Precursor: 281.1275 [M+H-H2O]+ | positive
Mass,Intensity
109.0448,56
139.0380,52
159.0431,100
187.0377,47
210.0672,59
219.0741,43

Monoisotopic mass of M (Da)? 298.1293. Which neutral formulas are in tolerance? C13H22F3O2P (-0.5 ppm), C15H17F3N2O (+5.0 ppm), C11H24FN2O2PS (+9.3 ppm); 32 CHNOPSFCl formulas within 10 ppm. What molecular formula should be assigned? C15H17F3N2O. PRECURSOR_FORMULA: C15H16F3N2+. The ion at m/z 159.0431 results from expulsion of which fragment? C7H10N2. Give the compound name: 1-{2-[4-methyl-3-(trifluoromethyl)benzoyl]-2-azabicyclo[2.1.1]hexan-1-yl}methanamine. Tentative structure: Cc1ccc(C(=O)N2CC3CC2(CN)C3)cc1C(F)(F)F. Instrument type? Bruker timsTOF Pro 2. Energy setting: 60 eV. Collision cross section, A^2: 160.2.
